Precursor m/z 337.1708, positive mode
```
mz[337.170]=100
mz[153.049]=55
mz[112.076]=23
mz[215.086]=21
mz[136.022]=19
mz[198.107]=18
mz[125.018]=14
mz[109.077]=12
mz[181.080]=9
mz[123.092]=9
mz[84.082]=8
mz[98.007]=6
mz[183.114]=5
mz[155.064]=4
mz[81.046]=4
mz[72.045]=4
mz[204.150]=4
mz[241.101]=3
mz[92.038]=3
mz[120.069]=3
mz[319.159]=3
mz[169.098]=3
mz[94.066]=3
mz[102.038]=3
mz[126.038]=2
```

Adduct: [M+H]+. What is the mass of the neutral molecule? 336.1620. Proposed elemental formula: C16H24N4O2S. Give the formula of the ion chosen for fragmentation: C16H25N4O2S+. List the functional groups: amide; lactam; thioether; pyrazole. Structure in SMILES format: CCn1cc(C2CSCCN2C(=O)C2CCCCC(=O)N2)cn1. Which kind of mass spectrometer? Bruker timsTOF Pro 2. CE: 20/40/60 eV combined.
